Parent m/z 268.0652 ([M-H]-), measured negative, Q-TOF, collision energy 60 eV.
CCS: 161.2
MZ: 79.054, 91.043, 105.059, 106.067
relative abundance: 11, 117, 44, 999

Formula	C12H15NO4S
Precursor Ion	C12H14NO4S-
Fragments	106.067 C7H8N-; 105.059 C7H7N-; 91.043 C6H5N-
Smiles	C(=O)(O)c1cc(C)cc(NS(=O)(=O)CCC=C)c1
